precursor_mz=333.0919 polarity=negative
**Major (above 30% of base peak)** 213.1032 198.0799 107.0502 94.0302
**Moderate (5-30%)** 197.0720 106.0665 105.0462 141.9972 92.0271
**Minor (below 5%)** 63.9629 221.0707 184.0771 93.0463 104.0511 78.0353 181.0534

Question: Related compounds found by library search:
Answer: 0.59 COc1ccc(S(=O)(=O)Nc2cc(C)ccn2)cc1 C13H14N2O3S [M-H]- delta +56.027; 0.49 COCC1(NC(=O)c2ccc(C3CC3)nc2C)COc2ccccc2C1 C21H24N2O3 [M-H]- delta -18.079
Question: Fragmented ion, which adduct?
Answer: [M-H]-
Question: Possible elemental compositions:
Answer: C11H21F2O7P (-0.4 ppm), C16H18N2O4S (+1.3 ppm), C9H15F5N6S (-2.2 ppm), C8H23ClN6O2S2 (-6.2 ppm), C17H19O5P (+6.5 ppm); 85 CHNOPSFCl formulas within 10 ppm
Question: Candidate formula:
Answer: C16H18N2O4S
Question: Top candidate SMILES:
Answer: COc1cccc(CNC(=O)C(C)S(=O)(=O)c2ccccn2)c1
Question: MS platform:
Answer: Bruker timsTOF Pro 2
Question: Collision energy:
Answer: 40 eV
Question: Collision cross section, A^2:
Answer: 175.9
